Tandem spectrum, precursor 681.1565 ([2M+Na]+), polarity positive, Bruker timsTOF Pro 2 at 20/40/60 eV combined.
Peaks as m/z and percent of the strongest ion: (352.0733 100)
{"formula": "C16H15N3O3S"}
